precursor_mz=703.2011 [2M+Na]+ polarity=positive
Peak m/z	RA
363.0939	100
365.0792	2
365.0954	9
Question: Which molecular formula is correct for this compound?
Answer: C19H17FN2OS
Question: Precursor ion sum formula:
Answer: C38H34F2N4NaO2S2+
Question: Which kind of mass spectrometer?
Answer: Bruker timsTOF Pro 2
Question: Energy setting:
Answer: 20 eV
Question: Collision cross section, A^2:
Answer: 252.7
